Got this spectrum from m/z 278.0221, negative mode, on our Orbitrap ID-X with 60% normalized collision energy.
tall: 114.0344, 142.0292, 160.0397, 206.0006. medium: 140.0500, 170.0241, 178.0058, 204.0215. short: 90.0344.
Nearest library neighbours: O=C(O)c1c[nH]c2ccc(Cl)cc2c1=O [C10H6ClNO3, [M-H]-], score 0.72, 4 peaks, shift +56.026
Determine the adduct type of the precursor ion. [M-H]-
Formulas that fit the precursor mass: C8H11Cl2N5O2 (+1.4 ppm), C13H10ClNO4 (-1.6 ppm), C7H11ClN5O3P (+2.1 ppm), C6H9F4N3O3S (-2.5 ppm), C14H5F4NO (-4.8 ppm); 22 CHNOPSFCl formulas within 5 ppm
Which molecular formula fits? C13H10ClNO4
2D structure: O1CCOc2cc(-c3c[nH]cc3C(=O)O)cc(Cl)c21
